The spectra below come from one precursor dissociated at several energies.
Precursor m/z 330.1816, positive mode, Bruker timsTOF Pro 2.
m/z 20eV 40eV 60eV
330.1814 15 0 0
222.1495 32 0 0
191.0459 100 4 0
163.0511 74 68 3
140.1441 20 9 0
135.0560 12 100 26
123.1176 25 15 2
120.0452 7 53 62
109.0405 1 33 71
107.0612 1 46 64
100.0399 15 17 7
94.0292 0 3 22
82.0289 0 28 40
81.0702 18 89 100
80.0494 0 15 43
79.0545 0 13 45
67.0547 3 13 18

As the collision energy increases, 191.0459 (C9H7N2O3+) gives way to 81.0702 (C6H9+) as the dominant ion.
ADDUCT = [M+H]+
FRAGMENTS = 191.0459 C9H7N2O3+; 163.0511 C8H7N2O2+; 140.1441 C9H18N+; 135.0560 C7H7N2O+; 123.1176 C9H15+; 109.0405 C5H5N2O+; 107.0612 C6H7N2+; 94.0292 C5H4NO+
FORMULA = C18H23N3O3
SMILES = O=C(CCc1nc(-c2ccoc2)no1)NC1CC1C1CCCCC1
